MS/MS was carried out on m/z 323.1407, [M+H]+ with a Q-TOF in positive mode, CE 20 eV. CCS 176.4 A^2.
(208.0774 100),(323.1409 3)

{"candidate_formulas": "C16H19FN2O4 (+1.7 ppm), C14H21F3N2OS (+2.3 ppm), C9H22N8OS2 (-7.4 ppm), C14H27ClN2S2 (+9.3 ppm); 45 CHNOPSFCl formulas within 10 ppm", "formula": "C16H19FN2O4", "fragments": "208.0774 C11H11FNO2+", "rdbe": "8", "smiles": "O=C(O)C1CCCN1C(=O)c1ccc(N2CCOCC2)c(F)c1"}
